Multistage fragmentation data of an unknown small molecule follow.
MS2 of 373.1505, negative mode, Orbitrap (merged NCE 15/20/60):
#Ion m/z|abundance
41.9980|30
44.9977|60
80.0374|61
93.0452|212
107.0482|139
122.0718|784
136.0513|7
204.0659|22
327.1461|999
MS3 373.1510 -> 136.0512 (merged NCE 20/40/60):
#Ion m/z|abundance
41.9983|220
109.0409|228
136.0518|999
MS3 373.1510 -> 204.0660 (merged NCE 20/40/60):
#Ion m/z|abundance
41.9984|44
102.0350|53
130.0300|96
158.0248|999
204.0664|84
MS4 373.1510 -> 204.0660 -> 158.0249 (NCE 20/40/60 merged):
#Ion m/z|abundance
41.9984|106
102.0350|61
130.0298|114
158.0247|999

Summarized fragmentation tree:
C18H21N4O5- -(C12H15NO4)-> C6H6N3O-
C18H21N4O5- -(C7H11N3O2)-> C11H10NO3- -(C2H6O)-> C9H4NO2-
Question: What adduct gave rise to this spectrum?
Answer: [M+HCOO]-
Question: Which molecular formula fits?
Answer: C17H20N4O3
Question: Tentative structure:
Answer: CCOC(=O)Cc1ccc(NC(=O)N2CCc3nc[nH]c3C2)cc1
Question: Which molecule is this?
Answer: ETHYL 2-[4-({1H,4H,5H,6H,7H-IMIDAZO[4,5-C]PYRIDINE-5-CARBONYL}AMINO)PHENYL]ACETATE
